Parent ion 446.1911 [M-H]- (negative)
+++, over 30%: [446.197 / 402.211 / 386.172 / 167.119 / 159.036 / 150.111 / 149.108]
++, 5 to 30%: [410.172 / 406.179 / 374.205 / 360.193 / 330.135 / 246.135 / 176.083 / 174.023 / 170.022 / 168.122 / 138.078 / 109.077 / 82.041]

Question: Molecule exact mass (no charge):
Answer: 447.1994
Question: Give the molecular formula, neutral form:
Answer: C21H24F3N7O
Question: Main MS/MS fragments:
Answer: 406.179 C21H21FN7O-; 386.172 C21H20N7O-; 360.193 C20H22N7-; 246.135 C12H16N5O-; 170.022 C8H3F3N-; 159.036 C9H4FN2-; 138.078 C5H8N5-; 109.077 C6H9N2-
Question: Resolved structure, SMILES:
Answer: CNc1nc(C)nc(NC2CCCC(C(=O)NCc3ccc(C#N)cc3C(F)(F)F)C2)n1
Question: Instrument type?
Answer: Orbitrap ID-X
Question: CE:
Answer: merged NCE 20/30/60
